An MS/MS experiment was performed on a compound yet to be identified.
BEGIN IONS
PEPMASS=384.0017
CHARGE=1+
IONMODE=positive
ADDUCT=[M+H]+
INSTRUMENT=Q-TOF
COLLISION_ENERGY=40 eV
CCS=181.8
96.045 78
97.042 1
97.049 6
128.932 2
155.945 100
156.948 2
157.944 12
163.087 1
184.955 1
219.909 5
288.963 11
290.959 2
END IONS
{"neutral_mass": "382.9939", "precursor_ion": "C14H15BrN3O3S+", "fragments": "288.963 C9H10BrN2O2S+, 155.945 C5H3BrN+, 96.045 C5H6NO+", "formula": "C14H14BrN3O3S", "rdbe": "9", "groups": "sulfonamide; pyridine; pyrrolidine; aryl bromide", "smiles": "c1(Br)cncc(S(=O)(=O)N2CCC(Oc3ccncc3)C2)c1"}
